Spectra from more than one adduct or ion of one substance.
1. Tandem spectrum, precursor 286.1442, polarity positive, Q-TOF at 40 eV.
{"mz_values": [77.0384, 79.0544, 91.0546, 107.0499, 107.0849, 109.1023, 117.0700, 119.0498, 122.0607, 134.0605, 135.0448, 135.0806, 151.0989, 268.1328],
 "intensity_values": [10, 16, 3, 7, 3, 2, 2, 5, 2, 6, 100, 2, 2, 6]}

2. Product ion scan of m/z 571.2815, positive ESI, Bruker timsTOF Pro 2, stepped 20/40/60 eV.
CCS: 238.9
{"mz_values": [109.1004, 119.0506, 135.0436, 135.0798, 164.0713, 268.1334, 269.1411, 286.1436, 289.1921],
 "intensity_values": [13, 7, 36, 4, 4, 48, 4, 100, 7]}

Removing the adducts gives 285.1369 from 286.1442 as [M+H]+; 285.1371 from 571.2815 as [2M+H]+.
formula	C17H19NO3
fragments	from the [M+H]+ precursor, 268.1328 C17H18NO2+; 135.0448 C8H7O2+; 107.0499 C7H7O+; 79.0544 C6H7+; 77.0384 C6H5+
smiles	O=C(O)c1cccc(CNC(=O)C2C3C4CCC(C4)C23)c1
name	3-[({tricyclo[3.2.1.0,2,4]octan-3-yl}formamido)methyl]benzoic acid
